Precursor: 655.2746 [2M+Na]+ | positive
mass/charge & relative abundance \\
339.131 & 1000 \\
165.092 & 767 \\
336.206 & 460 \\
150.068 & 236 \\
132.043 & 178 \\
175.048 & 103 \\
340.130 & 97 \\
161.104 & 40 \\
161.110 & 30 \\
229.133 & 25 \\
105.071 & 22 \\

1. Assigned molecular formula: C17H20N2O4
2. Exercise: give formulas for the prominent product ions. 339.131 C17H20N2NaO4+, 175.048 C7H8N2NaO2+, 165.092 C10H13O2+, 132.043 C6H7NNaO+
3. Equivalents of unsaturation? 9
4. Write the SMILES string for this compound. COc1ccc(OC)c(C(C)NC(=O)c2cc(C3CC3)on2)c1
5. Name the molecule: 5-cyclopropyl-N-[1-(2,5-dimethoxyphenyl)ethyl]-1,2-oxazole-3-carboxamide
6. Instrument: Bruker timsTOF Pro 2
7. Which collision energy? 60 eV
8. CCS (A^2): 261.0
